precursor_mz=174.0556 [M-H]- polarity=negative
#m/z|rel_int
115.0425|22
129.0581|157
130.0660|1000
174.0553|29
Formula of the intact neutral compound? C10H9NO2
Label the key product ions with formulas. 130.0660 C9H8N-, 129.0581 C9H7N-
Losses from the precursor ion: CO2 (carbon dioxide) to 130.0660
Groups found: carboxylic acid; benzene ring; indole
Which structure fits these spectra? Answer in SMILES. c1(C(=O)O)c(C)[nH]c2ccccc12
Instrument: Orbitrap ID-X, MSn scans merged into one pseudo-MS2
Energy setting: NCE 20/30/40/60 merged
